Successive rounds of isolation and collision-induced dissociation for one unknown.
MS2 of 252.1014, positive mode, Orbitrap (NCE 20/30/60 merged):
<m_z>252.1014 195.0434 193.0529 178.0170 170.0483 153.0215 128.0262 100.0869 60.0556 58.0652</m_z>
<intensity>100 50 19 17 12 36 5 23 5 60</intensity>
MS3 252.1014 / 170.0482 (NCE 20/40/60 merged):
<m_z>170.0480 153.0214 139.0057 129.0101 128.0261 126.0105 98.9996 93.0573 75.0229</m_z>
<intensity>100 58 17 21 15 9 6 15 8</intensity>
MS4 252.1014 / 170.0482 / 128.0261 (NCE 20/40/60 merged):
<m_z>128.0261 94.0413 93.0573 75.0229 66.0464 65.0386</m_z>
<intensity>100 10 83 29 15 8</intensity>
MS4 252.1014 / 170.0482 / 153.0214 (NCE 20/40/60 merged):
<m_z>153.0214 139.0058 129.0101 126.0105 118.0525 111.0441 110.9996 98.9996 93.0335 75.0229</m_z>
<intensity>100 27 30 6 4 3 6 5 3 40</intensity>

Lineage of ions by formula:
C11H15ClN5+, minus C4H6N2 gives C7H9ClN3+, minus CH2N2 gives C6H7ClN+
C11H15ClN5+, minus C4H6N2 gives C7H9ClN3+, minus H3N gives C7H6ClN2+
{"adduct": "[M+H]+", "formula": "C11H14ClN5", "smiles": "c1cc(Cl)ccc1N1C(N)=NC(N)=NC1(C)C", "name": "Cycloguanil"}
